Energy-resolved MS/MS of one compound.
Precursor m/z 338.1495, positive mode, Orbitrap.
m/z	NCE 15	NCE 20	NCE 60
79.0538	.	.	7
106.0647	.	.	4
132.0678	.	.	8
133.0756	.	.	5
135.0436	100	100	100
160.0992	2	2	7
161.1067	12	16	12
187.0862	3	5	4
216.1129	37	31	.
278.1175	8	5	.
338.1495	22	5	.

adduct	[M+H]+
fragments	216.1129 C12H14N3O+; 161.1067 C10H13N2+; 135.0436 C8H7O2+
formula	C19H19N3O3
smiles	C(=O)(NCc1ccc2c(c1)OCO2)Nc1cn(CC)c2ccccc12
